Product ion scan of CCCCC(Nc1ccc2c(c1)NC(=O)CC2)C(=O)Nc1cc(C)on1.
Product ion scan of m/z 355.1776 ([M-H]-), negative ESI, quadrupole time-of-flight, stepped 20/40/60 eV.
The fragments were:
(82.0177 2),
(97.0413 21),
(171.0566 3),
(198.0670 3),
(200.0833 3),
(229.1345 7),
(240.0781 4),
(241.0859 27),
(299.1520 4),
(312.1609 3),
(313.1671 100),
(355.1783 60)
CCS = 200.1
